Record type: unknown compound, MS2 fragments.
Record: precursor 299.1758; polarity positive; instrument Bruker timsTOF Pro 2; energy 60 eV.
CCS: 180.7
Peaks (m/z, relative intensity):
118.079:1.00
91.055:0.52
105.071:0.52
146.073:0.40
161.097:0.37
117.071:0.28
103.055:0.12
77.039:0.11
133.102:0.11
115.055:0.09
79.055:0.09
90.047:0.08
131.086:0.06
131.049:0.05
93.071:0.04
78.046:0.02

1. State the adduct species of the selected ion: [M+H-H2O]+
2. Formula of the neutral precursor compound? C18H24N2O3
3. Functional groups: amide, alcohol, benzene ring, alkyne
4. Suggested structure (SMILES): C#CCC(CO)NC(=O)CNC(=O)c1ccc(C(C)(C)C)cc1
